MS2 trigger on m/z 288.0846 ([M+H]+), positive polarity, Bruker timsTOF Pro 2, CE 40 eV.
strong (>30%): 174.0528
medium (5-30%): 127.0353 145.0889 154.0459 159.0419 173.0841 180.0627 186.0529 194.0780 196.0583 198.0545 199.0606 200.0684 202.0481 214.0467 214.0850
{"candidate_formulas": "C13H12F3NO3 (+1.4 ppm), C16H14FNOS (-2.4 ppm), C9H11F2N7S (+3.0 ppm), C16H11F2NO2 (+5.4 ppm), C11H11F6NO (+9.9 ppm); 40 CHNOPSFCl formulas within 10 ppm", "formula": "C13H12F3NO3", "fragments": "214.0850 C11H11F3N+, 199.0606 C10H8F3N+, 198.0545 C12H8NO2+, 194.0780 C11H10F2N+, 174.0528 C8H7F3N+, 159.0419 C8H6F3+, 145.0889 C10H11N+, 127.0353 C7H5F2+", "smiles": "Cc1ccc(NC(=O)C2CC2C(=O)O)cc1C(F)(F)F", "name": "2-{[4-methyl-3-(trifluoromethyl)phenyl]carbamoyl}cyclopropane-1-carboxylic acid"}
